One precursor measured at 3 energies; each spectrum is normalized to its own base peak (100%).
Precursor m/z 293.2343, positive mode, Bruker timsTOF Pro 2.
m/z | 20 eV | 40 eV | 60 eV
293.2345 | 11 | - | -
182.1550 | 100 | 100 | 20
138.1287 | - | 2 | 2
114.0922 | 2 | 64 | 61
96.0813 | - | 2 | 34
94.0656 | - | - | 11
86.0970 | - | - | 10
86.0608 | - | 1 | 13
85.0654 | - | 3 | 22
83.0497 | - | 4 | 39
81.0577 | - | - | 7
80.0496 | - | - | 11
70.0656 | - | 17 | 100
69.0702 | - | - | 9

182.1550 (C11H20NO+) is most intense at low collision energy but is overtaken by 70.0656 (C4H8N+) at high collision energy.
1. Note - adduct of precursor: [M+H]+
2. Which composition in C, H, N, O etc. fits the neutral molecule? C16H28N4O
3. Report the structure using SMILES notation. CCc1nnc(CN(CC2CCCO2)C2CCCC2)n1C
